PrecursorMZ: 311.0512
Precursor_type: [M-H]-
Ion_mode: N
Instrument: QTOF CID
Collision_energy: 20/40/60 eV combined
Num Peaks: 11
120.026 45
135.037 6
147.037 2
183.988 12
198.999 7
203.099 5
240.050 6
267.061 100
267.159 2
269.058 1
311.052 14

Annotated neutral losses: CO2 (carbon dioxide) to 267.061
Suggest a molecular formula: C13H13FN2O4S
Count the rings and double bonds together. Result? 8
Which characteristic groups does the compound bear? carboxylic acid, nitrile, sulfonamide, benzene ring, pyrrolidine, aryl fluoride
Output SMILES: CC1(C(=O)O)CCN(S(=O)(=O)c2ccc(F)cc2C#N)C1
